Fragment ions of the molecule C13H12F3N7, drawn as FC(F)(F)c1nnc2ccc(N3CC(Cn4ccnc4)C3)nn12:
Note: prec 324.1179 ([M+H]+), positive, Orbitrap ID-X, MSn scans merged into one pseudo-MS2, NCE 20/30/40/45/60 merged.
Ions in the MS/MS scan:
- x: 109.0759 | ab: 38 | ann: C6H9N2+
- x: 181.0759 | ab: 23
- x: 196.0428 | ab: 70 | ann: C7H4F2N5+
- x: 236.0742 | ab: 17 | ann: C10H8F2N5+
- x: 253.0430 | ab: 30
- x: 304.1117 | ab: 84 | ann: C13H12F2N7+
- x: 324.1175 | ab: 100 | ann: C13H13F3N7+
